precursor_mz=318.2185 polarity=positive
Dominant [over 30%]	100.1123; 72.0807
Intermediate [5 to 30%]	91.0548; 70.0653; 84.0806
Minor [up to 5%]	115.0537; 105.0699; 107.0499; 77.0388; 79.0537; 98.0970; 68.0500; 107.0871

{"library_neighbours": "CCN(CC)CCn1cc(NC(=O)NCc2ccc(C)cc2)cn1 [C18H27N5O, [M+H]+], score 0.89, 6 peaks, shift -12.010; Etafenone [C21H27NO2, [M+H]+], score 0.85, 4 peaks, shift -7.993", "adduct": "[M+H]+", "neutral_mass": "317.2103", "formula": "C18H27N3O2", "fragments": "100.1123 C6H14N+, 91.0548 C7H7+, 72.0807 C4H10N+", "diagnostic_ions": "91.0548 = benzyl/tropylium; 77.0388 = phenyl", "smiles": "C=C1CN(C(=O)NCc2ccccc2OCCN(CC)CC)C1", "instrument": "Bruker timsTOF Pro 2", "collision_energy": "60 eV", "ccs": "176.5"}
